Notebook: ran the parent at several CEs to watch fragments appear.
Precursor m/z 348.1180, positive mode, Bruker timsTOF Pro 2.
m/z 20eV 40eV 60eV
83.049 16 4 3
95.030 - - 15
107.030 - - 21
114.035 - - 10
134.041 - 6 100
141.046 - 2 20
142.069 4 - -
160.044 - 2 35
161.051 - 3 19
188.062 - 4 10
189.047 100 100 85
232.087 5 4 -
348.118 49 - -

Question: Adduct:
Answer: [M+H]+
Question: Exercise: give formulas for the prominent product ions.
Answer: 189.047 C10H6FN2O+, 161.051 C9H6FN2+, 160.044 C6H10NO2S+, 95.030 C6H4F+, 83.049 C5H7O+
Question: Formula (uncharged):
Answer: C17H18FN3O2S
Question: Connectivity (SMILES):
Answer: O=C(c1ccn(-c2ccc(F)cc2)n1)N1CCSC2COCCC21
